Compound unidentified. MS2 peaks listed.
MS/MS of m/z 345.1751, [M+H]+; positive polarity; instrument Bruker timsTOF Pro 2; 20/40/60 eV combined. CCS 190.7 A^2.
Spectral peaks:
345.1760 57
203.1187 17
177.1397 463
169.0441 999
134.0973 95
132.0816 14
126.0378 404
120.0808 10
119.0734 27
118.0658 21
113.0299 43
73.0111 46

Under [M+H]+, neutral M equals 345.1751 - 1.0073 = 344.1678 Da.
Taking C18H24N4OS from the 50 candidates at 10 ppm (+2.2 ppm error, RDBE 9).
Subformula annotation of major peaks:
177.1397 C11H17N2+, loss of C7H8N2OS
169.0441 C7H9N2OS+, loss of C11H16N2
134.0973 C9H12N+, loss of C9H13N3OS
126.0378 C6H8NS+, loss of C12H17N3O
113.0299 C5H7NS+, loss of C13H18N3O
Bond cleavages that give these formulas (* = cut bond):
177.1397 *N1CCN(c2ccccc2C)CC1
169.0441 *C(=O)NCCc1ncc(C)s1
126.0378 *CCc1ncc(C)s1
113.0299 *Cc1ncc(C)s1
Conclusion: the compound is C(=O)(NCCc1ncc(C)s1)N1CCN(c2ccccc2C)CC1, formula C18H24N4OS.
